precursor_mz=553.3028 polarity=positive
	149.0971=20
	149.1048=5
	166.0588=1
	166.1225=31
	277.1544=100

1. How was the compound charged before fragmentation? [2M+H]+
2. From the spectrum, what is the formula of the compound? C15H20N2O3
3. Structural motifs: amide; lactam; methoxy; benzene ring
4. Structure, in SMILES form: C1CC(C(=O)NCCc2ccc(C)c(OC)c2)NC1=O
5. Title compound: (2R)-N-[2-(3-methoxy-4-methylphenyl)ethyl]-5-oxopyrrolidine-2-carboxamide
6. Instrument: Bruker timsTOF Pro 2
7. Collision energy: 40 eV
8. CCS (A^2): 224.1
